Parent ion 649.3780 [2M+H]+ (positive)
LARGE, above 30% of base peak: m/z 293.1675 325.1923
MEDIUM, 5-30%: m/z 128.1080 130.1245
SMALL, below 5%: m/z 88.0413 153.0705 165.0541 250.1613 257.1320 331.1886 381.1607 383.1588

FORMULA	C17H25FN2O3
RDBE	6
GROUPS	methoxy; urea; benzene ring; morpholine; aryl fluoride
SMILES	CCC1(C)CN(C(=O)NCc2ccc(F)c(COC)c2)CCO1
NAME	2-ethyl-N-{[4-fluoro-3-(methoxymethyl)phenyl]methyl}-2-methylmorpholine-4-carboxamide
INSTRUMENT	Bruker timsTOF Pro 2
COLLISION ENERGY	20/40/60 eV combined
CCS	244.9
